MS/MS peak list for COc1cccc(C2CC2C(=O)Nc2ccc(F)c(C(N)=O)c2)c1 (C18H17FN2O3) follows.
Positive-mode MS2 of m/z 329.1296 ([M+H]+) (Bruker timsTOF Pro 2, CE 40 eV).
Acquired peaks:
91.054 187 C7H7+
110.040 93 C6H5FN+
115.055 146 C9H7+
117.070 81 C9H9+
127.055 82
131.049 71 C9H7O+
132.057 120 C9H8O+
138.036 199 C7H5FNO+
143.050 81 C10H7O+
144.057 170 C10H8O+
145.065 85 C10H9O+
147.081 297 C10H11O+
157.066 154
160.052 999
164.016 85 C8H3FNO2+
175.076 322 C11H11O2+
176.051 84 C10H7FNO+
190.030 72 C10H5FNO2+
204.047 61 C11H7FNO2+
312.103 146 C18H15FNO3+
